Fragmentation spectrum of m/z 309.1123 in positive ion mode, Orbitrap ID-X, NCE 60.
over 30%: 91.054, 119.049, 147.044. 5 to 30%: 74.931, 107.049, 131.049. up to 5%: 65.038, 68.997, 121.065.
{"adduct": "[M+H]+", "formula": "C19H16O4", "class": "Linear diarylheptanoids", "smiles": "c1cc(C=CC(=O)CC(=O)C=Cc2ccc(O)cc2)ccc1O", "name": "Bisdemethoxycurcumin", "main_family": "Zingiberaceae"}
